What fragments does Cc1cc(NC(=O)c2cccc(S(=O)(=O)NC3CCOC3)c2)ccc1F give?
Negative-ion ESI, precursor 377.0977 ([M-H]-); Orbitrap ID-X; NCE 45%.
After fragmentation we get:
63.9623 / 3 O2S-, 64.9699 / 10 HO2S-, 150.0230 / 100 C4H8NO3S-, 226.0548 / 6 C10H12NO3S-, 228.0836 / 4 C14H11FNO-, 307.0556 / 3 C14H12FN2O3S-
377.0980 / 5 C18H18FN2O4S-
